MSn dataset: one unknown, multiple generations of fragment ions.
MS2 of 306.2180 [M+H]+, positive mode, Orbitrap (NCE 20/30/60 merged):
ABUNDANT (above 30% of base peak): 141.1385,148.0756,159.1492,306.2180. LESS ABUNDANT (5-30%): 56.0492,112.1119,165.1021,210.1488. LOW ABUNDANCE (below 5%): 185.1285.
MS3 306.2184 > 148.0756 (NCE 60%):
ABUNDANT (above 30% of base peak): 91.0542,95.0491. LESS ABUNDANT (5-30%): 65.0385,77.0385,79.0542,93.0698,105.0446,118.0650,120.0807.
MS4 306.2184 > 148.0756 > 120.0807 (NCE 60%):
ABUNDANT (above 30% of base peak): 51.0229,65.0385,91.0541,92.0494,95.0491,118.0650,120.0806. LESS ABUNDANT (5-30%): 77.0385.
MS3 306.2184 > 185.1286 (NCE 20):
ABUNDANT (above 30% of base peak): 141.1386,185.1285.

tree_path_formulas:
C17H28N3O2+ -(C8H18N2O)-> C9H10NO+ -(CO)-> C8H10N+
C17H28N3O2+ -(C8H11N)-> C9H17N2O2+
- Suggest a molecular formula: C17H27N3O2
- Which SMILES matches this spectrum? C1CCc2cc(C(=O)N3CCN(CC(C)(C)O)CC3)[nH]c2C1
